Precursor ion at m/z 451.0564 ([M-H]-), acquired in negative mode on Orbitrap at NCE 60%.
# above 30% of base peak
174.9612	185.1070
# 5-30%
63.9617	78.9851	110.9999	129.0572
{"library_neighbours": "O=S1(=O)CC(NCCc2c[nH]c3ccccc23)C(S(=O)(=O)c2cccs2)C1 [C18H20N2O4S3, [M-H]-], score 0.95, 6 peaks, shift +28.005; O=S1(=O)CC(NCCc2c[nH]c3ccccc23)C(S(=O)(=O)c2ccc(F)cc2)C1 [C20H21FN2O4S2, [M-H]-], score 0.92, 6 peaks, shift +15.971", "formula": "C20H21ClN2O4S2", "precursor_ion": "C20H20ClN2O4S2-", "smiles": "O=S1(=O)CC(NCCc2c[nH]c3ccccc23)C(S(=O)(=O)c2ccc(Cl)cc2)C1"}
